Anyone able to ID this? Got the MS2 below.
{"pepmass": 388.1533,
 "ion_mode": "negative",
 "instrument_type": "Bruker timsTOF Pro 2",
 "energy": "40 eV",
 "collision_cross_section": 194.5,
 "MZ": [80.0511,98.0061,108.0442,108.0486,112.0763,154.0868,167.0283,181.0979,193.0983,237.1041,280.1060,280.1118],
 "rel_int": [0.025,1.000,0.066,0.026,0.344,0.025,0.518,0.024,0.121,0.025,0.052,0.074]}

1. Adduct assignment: [M+HCOO]-
2. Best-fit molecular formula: C15H25N3O4S
3. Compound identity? 1-{[4-(2-hydroxyethoxy)oxan-4-yl]methyl}-3-[1-(4-methyl-1,3-thiazol-2-yl)ethyl]urea
4. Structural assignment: Cc1csc(C(C)NC(=O)NCC2(OCCO)CCOCC2)n1
